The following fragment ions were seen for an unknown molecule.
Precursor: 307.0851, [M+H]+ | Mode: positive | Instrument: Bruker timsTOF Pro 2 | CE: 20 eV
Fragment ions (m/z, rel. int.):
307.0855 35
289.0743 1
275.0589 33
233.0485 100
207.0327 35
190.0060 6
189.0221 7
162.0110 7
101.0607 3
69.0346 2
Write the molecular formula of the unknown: C15H15ClN2O3
Any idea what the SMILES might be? COC(=O)CC(C)NC(=O)c1ccc2ccc(Cl)cc2n1
